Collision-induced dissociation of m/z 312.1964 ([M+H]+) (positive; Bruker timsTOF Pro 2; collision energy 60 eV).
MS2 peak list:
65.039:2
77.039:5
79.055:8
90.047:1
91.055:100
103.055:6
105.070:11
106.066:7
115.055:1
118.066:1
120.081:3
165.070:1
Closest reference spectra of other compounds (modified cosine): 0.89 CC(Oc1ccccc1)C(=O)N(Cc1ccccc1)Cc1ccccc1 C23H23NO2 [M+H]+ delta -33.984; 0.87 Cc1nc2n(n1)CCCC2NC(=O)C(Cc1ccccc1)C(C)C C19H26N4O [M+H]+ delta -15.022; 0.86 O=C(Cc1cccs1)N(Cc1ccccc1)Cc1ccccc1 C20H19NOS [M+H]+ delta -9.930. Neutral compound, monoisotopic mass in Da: 311.1885. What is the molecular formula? C20H25NO2. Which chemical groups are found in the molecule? amide; methoxy; benzene ring. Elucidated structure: COC(C(=O)NCC(c1ccccc1)C(C)C)c1ccccc1.
